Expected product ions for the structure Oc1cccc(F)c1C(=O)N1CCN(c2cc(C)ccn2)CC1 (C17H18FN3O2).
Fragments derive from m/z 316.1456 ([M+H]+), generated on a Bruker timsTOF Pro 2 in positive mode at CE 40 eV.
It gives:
92.050 : 3 = C6H6N+ | 109.077 : 5 | 135.092 : 100 = C8H11N2+ | 139.019 : 19 = C7H4FO2+ | 161.108 : 7 = C10H13N2+ | 178.134 : 38 = C10H16N3+
Collision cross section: 171.4
